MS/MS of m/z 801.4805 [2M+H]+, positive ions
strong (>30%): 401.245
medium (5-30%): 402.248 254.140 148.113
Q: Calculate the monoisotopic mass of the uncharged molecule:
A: 400.2362
Q: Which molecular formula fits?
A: C23H32N2O4
Q: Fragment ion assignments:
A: 401.245 C23H33N2O4+; 254.140 C13H20NO4+; 148.113 C10H14N+
Q: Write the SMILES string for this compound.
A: CCCc1ccc(N2CC(C(=O)N3CCOCC4(CCOCC4)C3)CC2=O)cc1
Q: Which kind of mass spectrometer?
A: Bruker timsTOF Pro 2
Q: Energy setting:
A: 40 eV
Q: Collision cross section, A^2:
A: 287.2
